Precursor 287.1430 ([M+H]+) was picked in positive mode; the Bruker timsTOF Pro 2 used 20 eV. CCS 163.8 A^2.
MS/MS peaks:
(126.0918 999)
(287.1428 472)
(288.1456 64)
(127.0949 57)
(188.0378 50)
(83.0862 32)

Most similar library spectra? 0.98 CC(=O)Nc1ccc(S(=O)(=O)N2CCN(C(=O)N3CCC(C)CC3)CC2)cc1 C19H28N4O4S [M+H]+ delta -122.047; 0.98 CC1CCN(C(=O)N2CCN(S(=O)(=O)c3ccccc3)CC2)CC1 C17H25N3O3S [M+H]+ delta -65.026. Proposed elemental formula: C13H22N2O3S. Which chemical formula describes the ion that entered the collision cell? C13H23N2O3S+. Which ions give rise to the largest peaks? 188.0378 C7H10NO3S+, 126.0918 C7H12NO+, 83.0862 C6H11+. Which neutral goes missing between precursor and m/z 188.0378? C6H13N. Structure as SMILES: C(=O)(N1CCC(C)CC1)N1CC2CCS(=O)(=O)C2C1.
